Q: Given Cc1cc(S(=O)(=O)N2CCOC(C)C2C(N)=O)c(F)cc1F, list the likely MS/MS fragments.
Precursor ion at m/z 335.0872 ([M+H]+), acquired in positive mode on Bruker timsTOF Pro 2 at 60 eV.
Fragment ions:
**strong [30-100%]** 98.0608 [C5H8NO+] 127.0362 [C7H5F2+]
**medium [5-30%]** 70.0656 [C4H8N+] 100.0762 [C5H10NO+] 101.0206 107.0296 [C7H4F+] 115.0356 [C6H5F2+] 143.0298
**weak [0-5%]** 80.0504 95.0298
CCS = 167.1
